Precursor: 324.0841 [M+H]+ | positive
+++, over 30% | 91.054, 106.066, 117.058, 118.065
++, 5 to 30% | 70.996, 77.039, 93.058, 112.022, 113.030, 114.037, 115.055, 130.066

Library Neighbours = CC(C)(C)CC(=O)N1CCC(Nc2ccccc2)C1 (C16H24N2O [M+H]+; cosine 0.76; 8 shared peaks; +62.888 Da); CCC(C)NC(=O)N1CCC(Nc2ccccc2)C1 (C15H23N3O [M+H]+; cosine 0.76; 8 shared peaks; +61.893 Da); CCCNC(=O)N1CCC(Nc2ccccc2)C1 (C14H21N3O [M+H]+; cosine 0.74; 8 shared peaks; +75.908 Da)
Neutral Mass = 323.0762
Candidate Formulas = C16H12F3NO3 (-0.3 ppm), C14H17N3O2S2 (+1.9 ppm), C8H19FNO9P (-4.1 ppm), C13H13N3O7 (+4.6 ppm); 68 CHNOPSFCl formulas within 10 ppm
Formula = C14H17N3O2S2
Diagnostic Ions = 77.039 = phenyl
Name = 1-[(2,4-dimethyl-1,3-thiazol-5-yl)sulfonyl]-N-phenylazetidin-3-amine
Smiles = Cc1nc(C)c(S(=O)(=O)N2CC(Nc3ccccc3)C2)s1
Instrument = Bruker timsTOF Pro 2
Collision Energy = 60 eV
Ccs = 172.1
